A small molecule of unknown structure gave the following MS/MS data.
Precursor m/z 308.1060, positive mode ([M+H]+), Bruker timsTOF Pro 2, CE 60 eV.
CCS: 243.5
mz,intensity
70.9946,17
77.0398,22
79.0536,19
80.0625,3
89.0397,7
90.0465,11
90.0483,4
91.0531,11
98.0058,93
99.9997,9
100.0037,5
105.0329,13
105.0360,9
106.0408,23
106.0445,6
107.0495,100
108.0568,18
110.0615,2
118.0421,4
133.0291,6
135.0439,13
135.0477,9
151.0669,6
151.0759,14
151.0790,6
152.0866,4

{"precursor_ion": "C14H18N3O3S+", "diagnostic_ions": "107.0495 = hydroxybenzyl, 91.0531 = benzyl/tropylium, 77.0398 = phenyl", "formula": "C14H17N3O3S", "rdbe": "8", "smiles": "C(NC(=O)NCc1cscn1)c1ccc(OC)c(OC)c1"}
